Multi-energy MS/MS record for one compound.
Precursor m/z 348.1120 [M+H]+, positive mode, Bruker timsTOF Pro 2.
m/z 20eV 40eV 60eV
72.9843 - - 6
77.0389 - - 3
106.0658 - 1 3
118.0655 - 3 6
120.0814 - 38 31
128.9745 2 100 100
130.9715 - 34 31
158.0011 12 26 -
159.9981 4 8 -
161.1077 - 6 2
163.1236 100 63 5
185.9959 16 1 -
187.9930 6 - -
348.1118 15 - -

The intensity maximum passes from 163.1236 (C10H15N2+) at low energy to 128.9745 (C5H2ClO2+) at high energy.
Q: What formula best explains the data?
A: C17H18ClN3O3
Q: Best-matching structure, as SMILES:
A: O=C(NCC(=O)N1CCN(c2ccccc2)CC1)c1ccc(Cl)o1
Q: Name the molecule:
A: 5-chloro-N-[2-oxo-2-(4-phenylpiperazin-1-yl)ethyl]furan-2-carboxamide
